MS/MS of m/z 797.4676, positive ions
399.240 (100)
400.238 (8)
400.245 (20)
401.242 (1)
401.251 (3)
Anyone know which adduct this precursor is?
[2M+H]+
What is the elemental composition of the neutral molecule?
C22H30N4O3
Assign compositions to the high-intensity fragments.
399.240 C22H31N4O3+
Instrument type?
Bruker timsTOF Pro 2
CE:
40 eV
Collision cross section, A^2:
270.3
